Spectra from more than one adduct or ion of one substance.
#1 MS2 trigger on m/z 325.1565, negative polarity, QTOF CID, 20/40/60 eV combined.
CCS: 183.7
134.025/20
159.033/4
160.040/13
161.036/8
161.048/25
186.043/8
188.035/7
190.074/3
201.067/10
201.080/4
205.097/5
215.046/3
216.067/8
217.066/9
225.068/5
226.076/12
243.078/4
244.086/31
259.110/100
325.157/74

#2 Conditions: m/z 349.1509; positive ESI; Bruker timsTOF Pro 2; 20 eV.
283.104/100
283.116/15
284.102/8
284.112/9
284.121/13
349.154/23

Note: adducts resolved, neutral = 326.1638 from 325.1565 as [M-H]-, 326.1617 from 349.1509 as [M+Na]+.
Formula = C19H22N2O3
Fragments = from the [M+Na]+ precursor, 284.112 C14H17N2NaO3+; 283.104 C14H16N2NaO3+
Smiles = COc1ccc(NC(=O)C2CC3C=CC2C3)c(C(=O)NC2CC2)c1
